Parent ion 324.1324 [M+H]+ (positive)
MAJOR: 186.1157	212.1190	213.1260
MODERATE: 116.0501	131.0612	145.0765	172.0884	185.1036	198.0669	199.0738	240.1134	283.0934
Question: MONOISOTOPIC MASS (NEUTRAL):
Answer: 323.1245
Question: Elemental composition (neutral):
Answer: C16H16F3N3O
Question: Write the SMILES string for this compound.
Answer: O=C(CC(F)(F)F)Nc1cccc(-c2cn3c(n2)CCCC3)c1
Question: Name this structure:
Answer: 3,3,3-trifluoro-N-(3-{5H,6H,7H,8H-imidazo[1,2-a]pyridin-2-yl}phenyl)propanamide
Question: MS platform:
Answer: Bruker timsTOF Pro 2
Question: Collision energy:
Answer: 60 eV
Question: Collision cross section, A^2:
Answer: 178.0
